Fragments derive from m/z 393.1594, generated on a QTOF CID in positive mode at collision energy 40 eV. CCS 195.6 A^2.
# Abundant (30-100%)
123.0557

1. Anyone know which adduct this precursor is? [M+H]+
2. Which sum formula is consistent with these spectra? C18H24N4O4S
3. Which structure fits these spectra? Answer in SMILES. CCOc1ccc(S(=O)(=O)N2CCN(C(=O)c3cnn(C)c3C)CC2)cc1
